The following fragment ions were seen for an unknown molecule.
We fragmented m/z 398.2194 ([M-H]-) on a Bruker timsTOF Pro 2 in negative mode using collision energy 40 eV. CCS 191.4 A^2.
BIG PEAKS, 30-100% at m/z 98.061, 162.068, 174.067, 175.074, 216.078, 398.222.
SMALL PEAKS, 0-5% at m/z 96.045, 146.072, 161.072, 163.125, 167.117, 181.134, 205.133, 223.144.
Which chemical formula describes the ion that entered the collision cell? C21H28N5O3-
For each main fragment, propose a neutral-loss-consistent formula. 216.078 C11H10N3O2-; 174.067 C9H8N3O-; 162.068 C8H8N3O-; 98.061 C5H8NO-
What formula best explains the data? C21H29N5O3
From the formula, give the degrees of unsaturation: 10
What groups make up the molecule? amide; lactam; phenol; piperidine; pyrazole; pyrimidine
Best-matching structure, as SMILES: Cc1nc2cc(O)nn2c(C)c1CCC(=O)N1CCCC(N2CCCCC2=O)C1
